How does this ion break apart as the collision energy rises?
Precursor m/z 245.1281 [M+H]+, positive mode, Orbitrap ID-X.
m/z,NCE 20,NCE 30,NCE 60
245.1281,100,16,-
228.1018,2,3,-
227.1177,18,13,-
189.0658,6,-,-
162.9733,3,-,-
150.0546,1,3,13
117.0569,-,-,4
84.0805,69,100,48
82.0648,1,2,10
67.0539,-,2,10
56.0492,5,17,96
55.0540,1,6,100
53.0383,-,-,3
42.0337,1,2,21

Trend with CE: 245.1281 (C14H17N2O2+) dominant early, 55.0540 (C4H7+) dominant late.
FORMULA	C14H16N2O2
SMILES	O=C(O)c1ccc2[nH]cc(C3CCNCC3)c2c1
